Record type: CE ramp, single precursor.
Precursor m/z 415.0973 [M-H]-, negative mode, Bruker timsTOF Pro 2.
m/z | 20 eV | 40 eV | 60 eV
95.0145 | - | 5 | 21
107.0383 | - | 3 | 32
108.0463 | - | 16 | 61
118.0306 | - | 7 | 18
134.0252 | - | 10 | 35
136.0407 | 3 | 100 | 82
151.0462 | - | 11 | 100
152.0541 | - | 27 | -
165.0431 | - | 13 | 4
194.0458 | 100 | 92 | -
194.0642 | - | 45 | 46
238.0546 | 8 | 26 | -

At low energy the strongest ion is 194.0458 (C9H8NO4-), but at high energy 151.0462 (C8H9NS-) outgrows it.
{"fragments": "238.0546 C11H12NO3S-; 194.0642 C10H12NOS-; 194.0458 C9H8NO4-; 165.0431 C8H7NO3-; 152.0541 C8H10NS-; 151.0462 C8H9NS-; 136.0407 C7H6NO2-; 134.0252 C7H4NO2-", "formula": "C20H20N2O6S", "smiles": "CC(=O)Nc1sc2c(c1C(=O)OCC(=O)Nc1ccc3c(c1)OCO3)CCCC2"}
